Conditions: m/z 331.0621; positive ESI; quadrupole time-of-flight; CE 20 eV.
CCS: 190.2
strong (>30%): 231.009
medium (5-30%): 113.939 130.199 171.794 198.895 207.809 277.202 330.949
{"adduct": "[M+H]+", "neutral_mass": "330.0538", "formula": "C14H16Cl2N2O3", "groups": "amide, benzene ring, aryl chloride", "smiles": "CC(=O)Nc1cc(Cl)c(NC(=O)COCC2CC2)c(Cl)c1", "name": "2-(cyclopropylmethoxy)-N-(2,6-dichloro-4-acetamidophenyl)acetamide"}
